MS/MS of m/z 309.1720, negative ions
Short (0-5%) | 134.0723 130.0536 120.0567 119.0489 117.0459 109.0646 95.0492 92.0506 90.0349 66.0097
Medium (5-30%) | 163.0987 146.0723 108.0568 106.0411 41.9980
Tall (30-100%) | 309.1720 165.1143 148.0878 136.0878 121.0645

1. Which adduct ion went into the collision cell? [M-H]-
2. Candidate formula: C18H22N4O
3. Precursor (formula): C18H21N4O-
4. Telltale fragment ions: 41.9980 = cyanate
5. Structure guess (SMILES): Cc1nc(C2CCN(C(=O)C3(c4ccccc4)CC3)CC2)n[nH]1
6. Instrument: Orbitrap ID-X, MSn scans merged into one pseudo-MS2
7. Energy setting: stepped or merged NCE 20/40/45/60
